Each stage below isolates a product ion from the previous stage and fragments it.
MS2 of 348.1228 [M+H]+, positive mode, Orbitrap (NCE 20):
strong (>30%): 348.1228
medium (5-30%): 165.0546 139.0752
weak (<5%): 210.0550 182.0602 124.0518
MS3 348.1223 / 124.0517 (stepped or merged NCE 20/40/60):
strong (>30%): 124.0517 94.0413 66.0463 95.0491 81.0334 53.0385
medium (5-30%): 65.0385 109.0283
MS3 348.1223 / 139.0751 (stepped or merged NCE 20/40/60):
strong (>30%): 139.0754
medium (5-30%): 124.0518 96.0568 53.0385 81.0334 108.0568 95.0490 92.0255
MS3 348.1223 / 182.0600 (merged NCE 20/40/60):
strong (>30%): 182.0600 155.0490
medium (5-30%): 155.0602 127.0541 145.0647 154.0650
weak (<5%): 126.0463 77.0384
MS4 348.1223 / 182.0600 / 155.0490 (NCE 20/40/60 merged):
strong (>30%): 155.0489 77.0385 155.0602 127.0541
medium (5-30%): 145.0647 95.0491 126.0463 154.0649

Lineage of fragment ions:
C21H18NO4+, minus C14H10NO2 gives C7H8O2+
C21H18NO4+, minus C13H7NO2 gives C8H11O2+
C21H18NO4+, minus C9H10O3 gives C12H8NO+, minus CHN gives C11H7O+
Based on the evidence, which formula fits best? C21H17NO4. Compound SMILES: O=C(Nc1ccc2c(c1)oc1ccccc12)c1cc(OC)cc(OC)c1. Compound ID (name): N-dibenzofuran-3-yl-3,5-dimethoxybenzamide.
